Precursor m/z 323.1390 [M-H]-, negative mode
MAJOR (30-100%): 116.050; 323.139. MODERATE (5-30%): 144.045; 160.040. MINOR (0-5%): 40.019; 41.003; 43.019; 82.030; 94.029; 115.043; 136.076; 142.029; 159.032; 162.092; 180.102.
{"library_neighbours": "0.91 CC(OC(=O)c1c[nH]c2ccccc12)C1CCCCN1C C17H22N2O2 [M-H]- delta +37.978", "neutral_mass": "324.1474", "formula": "C19H20N2O3", "precursor_ion": "C19H19N2O3-", "class": "Indolecarboxylic acids and derivatives", "name": "dolasetron", "smiles": "[nH]1cc(C(=O)OC2CC3CC4CC(C2)N3CC4=O)c2ccccc12", "instrument": "Orbitrap ID-X, MSn scans merged into one pseudo-MS2", "collision_energy": "NCE 20/40/45/60 merged"}
